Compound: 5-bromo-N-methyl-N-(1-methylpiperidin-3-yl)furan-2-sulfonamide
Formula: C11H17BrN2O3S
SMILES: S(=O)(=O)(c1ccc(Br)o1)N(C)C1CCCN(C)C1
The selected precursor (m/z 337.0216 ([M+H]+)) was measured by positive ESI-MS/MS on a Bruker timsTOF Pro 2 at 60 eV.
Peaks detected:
strong (>30%): 70.0667 [C4H8N+] 84.0806 [C5H10N+] 98.0975 [C6H12N+] 104.9330 132.9304
medium (5-30%): 83.0585 84.0682 [C4H8N2+] 116.9362 [C3H2Br+]
Ion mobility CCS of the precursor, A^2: 168.6
